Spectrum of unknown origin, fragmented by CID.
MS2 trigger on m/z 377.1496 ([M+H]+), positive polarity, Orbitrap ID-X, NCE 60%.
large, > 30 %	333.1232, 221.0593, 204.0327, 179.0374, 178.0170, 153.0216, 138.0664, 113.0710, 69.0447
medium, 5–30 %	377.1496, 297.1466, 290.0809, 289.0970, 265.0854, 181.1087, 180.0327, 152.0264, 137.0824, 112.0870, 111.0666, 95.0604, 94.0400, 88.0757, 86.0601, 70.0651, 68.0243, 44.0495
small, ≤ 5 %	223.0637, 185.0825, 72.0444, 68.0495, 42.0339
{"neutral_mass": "376.1415", "precursor_ion": "C17H22ClN6O2+", "fragments": "333.1232 C15H18ClN6O+; 290.0809 C13H13ClN5O+; 289.0970 C13H14ClN6+; 137.0824 C6H9N4+; 88.0757 C4H10NO+; 86.0601 C4H8NO+; 70.0651 C4H8N+; 44.0495 C2H6N+", "neutral_losses": "C4H9NO (morpholine) to 290.0809; C4H8O2 (C4H8O2) to 289.0970", "formula": "C17H21ClN6O2", "rdbe": "10", "groups": "aniline nitrogen, benzene ring, morpholine, aryl chloride", "smiles": "Clc1ccccc1Nc1nc(N2CCOCC2)nc(N2CCOCC2)n1"}
